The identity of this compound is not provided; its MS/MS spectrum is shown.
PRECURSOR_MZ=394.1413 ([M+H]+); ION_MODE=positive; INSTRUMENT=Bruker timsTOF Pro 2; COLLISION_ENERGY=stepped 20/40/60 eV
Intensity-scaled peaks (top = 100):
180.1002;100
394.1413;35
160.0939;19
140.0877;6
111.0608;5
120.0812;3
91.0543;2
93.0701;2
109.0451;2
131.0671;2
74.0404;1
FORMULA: C16H22F3N3O3S
SMILES: C1(C(F)(F)F)CCN(CCC(=O)Nc2cccc(S(N)(=O)=O)c2)C1(C)C
NAME: 3-[2,2-dimethyl-3-(trifluoromethyl)pyrrolidin-1-yl]-N-(3-sulfamoylphenyl)propanamide
